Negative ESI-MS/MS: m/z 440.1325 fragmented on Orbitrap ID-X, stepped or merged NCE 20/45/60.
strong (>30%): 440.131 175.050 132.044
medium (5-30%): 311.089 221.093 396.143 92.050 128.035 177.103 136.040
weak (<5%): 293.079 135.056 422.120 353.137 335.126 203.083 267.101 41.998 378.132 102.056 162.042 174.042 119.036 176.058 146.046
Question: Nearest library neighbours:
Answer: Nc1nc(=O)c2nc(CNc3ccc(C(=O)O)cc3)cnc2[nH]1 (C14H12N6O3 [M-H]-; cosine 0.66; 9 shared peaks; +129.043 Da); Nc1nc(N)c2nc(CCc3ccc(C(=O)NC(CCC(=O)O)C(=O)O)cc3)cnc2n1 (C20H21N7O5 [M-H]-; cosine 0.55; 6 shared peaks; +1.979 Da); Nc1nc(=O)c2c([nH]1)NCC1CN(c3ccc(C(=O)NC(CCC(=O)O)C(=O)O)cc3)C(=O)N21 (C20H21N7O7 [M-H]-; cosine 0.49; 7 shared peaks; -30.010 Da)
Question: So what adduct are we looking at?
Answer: [M-H]-
Question: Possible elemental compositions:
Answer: C19H19N7O6 (+0.2 ppm), C22H18F3N5O2 (-3.4 ppm), C14H29ClFNO11 (-3.5 ppm); 110 CHNOPSFCl formulas within 5 ppm
Question: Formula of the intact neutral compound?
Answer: C19H19N7O6
Question: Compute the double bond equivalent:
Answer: 14
Question: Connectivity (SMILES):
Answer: Nc1nc(=O)c2nc(CNc3ccc(C(=O)NC(CCC(=O)O)C(=O)O)cc3)cnc2[nH]1
Question: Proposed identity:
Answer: 2-((4-((2-Amino-4-Oxo-1H-Pteridin-6-Yl)Methylamino)Benzoyl)Amino)Pentanedioic Acid
Question: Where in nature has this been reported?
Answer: Arabidopsis thaliana, Angelica sinensis, Phaseolus vulgaris, Homo sapiens, among others
